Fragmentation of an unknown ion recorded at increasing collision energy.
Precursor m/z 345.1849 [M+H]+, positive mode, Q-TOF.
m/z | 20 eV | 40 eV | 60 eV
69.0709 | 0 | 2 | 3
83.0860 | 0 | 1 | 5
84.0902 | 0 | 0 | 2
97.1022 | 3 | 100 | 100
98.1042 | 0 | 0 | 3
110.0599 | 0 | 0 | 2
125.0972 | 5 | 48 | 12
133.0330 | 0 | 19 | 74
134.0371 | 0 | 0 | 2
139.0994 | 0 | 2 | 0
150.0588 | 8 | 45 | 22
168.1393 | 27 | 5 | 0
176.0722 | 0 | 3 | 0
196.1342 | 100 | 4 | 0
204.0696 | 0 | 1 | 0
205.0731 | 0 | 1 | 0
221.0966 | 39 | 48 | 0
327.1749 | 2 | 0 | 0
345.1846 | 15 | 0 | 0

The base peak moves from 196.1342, C11H18NO2+, at the lowest energy to 97.1022, C7H13+, at the highest.
Which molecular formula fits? C16H28N2O4S
Annotated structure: CC(NC(=O)CC1CCCCC1)C(=O)NCC1CCS(=O)(=O)C1
Best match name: 2-(2-cyclohexylacetamido)-N-[(1,1-dioxo-1lambda6-thiolan-3-yl)methyl]propanamide
